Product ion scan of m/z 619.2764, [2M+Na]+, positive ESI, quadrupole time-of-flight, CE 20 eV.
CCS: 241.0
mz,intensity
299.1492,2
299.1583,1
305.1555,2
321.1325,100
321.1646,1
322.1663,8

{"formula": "C16H18N4O2", "fragments": "321.1325 C16H18N4NaO2+"}
